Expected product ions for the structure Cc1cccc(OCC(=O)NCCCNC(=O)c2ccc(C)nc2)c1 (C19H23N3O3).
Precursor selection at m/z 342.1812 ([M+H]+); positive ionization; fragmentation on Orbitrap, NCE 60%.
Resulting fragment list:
strong (>30%): 92.0491 [C6H6N+] 120.0440 [C7H6NO+]
medium (5-30%): 65.0382 [C5H5+] 98.0835 [C5H10N2+] 99.0675 [C5H9NO+] 110.0596 121.0644 [C8H9O+]
weak (<5%): 177.1020 [C10H13N2O+]
